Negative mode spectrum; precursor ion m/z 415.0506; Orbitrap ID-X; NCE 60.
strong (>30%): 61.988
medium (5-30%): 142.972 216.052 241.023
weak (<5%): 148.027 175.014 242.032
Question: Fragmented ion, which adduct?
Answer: [M-H]-
Question: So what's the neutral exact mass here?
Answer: 416.0598
Question: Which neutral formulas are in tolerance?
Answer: C19H6F2N8O2 (-0.7 ppm), C12H24Cl2FO8P (+2.1 ppm), C20H17ClN2O4S (-4.5 ppm); 141 CHNOPSFCl formulas within 5 ppm
Question: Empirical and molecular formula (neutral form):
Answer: C20H17ClN2O4S
